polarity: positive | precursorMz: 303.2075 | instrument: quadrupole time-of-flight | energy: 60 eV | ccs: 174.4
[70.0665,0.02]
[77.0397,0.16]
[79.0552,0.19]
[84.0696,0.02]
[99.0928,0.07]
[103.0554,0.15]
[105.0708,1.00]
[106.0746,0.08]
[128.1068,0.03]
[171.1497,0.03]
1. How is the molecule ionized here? [M+H]+
2. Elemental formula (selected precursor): C18H27N2O2+
3. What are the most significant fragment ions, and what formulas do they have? 105.0708 C8H9+; 79.0552 C6H7+; 77.0397 C6H5+
4. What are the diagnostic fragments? 77.0397 = phenyl
5. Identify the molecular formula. C18H26N2O2
6. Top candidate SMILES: Cc1ccc(CC(=O)N2CCN(CC3(C)COC3)CC2)cc1
